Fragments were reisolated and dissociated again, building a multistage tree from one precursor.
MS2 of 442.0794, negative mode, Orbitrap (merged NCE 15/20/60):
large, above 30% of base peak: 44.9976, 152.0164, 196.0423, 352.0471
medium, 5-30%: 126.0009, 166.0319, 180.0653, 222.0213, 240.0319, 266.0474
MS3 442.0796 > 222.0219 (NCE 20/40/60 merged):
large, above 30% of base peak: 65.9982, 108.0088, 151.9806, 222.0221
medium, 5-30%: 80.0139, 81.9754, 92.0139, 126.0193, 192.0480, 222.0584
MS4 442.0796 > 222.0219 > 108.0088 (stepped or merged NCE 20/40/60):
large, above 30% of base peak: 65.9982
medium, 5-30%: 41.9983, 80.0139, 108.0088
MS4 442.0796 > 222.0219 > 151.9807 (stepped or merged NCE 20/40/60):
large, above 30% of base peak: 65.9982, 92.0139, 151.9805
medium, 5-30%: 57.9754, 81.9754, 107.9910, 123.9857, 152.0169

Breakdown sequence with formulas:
C18H20NO10S- -(C8H12O7)-> C10H8NO3S-
{"adduct": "[M+HCOO]-", "formula": "C17H19NO8S", "smiles": "c1(=O)oc(C)c(COC(=O)C2=C(C3CCCO3)SC3C(C(C)O)C(=O)N23)o1"}
